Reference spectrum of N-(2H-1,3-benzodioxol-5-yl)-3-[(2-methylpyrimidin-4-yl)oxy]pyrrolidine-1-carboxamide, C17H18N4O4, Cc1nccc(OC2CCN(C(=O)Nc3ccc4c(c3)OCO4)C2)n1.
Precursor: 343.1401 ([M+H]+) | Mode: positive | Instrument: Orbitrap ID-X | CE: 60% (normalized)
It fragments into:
# low abundance
68.049 [C4H6N+]	136.039 [C7H6NO2+]
# less abundant
70.028 [C3H4NO+]	96.044 [C5H6NO+]	111.055 [C5H7N2O+]
# abundant
70.065 [C4H8N+]
